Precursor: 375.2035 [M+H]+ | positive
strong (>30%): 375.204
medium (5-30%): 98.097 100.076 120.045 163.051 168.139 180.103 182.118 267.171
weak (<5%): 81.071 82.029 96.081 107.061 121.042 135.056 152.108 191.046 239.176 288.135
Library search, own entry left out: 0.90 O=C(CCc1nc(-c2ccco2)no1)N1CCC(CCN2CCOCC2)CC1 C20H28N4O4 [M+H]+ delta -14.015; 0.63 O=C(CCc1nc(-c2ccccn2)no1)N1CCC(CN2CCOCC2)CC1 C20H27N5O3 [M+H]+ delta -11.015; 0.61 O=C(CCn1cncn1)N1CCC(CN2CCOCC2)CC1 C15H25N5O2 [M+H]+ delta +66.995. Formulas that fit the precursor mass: C12H23F5N8 (-1.0 ppm), C19H26N4O4 (+2.2 ppm), C14H27ClN8O2 (+4.5 ppm), C14H24F2N8O2 (-7.5 ppm); 64 CHNOPSFCl formulas within 10 ppm. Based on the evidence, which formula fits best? C19H26N4O4. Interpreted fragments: 182.118 C10H16NO2+; 180.103 C10H14NO2+; 168.139 C10H18NO+; 100.076 C5H10NO+; 98.097 C6H12N+. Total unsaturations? 9. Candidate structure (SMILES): O=C(CCc1nc(-c2ccco2)no1)N1CCC(CN2CCOCC2)CC1. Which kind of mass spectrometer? Bruker timsTOF Pro 2. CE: stepped 20/40/60 eV. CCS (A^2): 181.7.
